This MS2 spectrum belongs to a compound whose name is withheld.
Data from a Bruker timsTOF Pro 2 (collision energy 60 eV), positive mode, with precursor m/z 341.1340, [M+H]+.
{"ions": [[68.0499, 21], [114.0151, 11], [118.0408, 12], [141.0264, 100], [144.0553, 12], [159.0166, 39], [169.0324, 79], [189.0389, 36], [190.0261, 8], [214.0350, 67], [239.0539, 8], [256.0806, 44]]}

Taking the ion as [M+H]+, the neutral mass is 341.1340 - 1.0073 = 340.1267 Da.
Taking C14H15F3N6O from the 68 candidates at 10 ppm (+2.3 ppm error, RDBE 9).
Fragment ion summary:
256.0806 C10H9F3N5+, loss of C4H7NO
239.0539 C10H6F3N4+, loss of C4H10N2O
214.0350 C7H3F3N5+, loss of C7H13NO
189.0389 C6H4F3N4+, loss of C8H12N2O
169.0324 C6H3F2N4+, loss of C8H13FN2O
68.0499 C4H6N+, loss of C10H10F3N5O
Fragment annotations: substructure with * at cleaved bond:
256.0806 *C1CCCN1c1ccc2nnc(C(F)(F)F)n2n1
214.0350 *CN(*)c1ccc2nnc(C(F)(F)F)n2n1
189.0389 *c1ccc2nnc(C(F)(F)F)n2n1
68.0499 *C1CCCN1*
Everything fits O=C(NC1CC1)C1CCCN1c1ccc2nnc(C(F)(F)F)n2n1, a C14H15F3N6O molecule.
